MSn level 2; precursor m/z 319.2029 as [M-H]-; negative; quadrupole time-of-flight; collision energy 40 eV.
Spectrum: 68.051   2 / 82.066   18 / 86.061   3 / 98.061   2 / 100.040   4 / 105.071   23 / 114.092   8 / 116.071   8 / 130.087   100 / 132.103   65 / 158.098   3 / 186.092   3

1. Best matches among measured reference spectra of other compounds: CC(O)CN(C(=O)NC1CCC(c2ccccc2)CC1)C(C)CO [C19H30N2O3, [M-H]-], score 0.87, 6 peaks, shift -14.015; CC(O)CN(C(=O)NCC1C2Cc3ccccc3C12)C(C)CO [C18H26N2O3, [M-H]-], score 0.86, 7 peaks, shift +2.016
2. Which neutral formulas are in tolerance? C18H28N2O3 (+0.6 ppm), C11H25FN8O2 (+5.4 ppm), C16H25FN6 (-7.2 ppm); 15 CHNOPSFCl formulas within 10 ppm
3. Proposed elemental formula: C18H28N2O3
4. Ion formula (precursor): C18H27N2O3-
5. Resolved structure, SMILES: Cc1ccc2c(c1)C(NC(=O)N(CC(C)O)C(C)CO)CCC2
